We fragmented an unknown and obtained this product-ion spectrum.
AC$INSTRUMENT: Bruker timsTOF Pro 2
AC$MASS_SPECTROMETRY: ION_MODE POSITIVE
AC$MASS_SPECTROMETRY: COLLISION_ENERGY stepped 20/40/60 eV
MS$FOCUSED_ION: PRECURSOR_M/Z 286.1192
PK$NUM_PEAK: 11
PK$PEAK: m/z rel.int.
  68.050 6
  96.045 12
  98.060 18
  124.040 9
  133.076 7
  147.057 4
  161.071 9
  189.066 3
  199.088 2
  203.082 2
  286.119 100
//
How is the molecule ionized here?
[M+H]+
Neutral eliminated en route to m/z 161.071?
C6H7NO2
Neutral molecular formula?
C15H15N3O3
Tentative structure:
o1c(C)nc(C)c1C(=O)Nc1ccc2c(c1)CCC(=O)N2
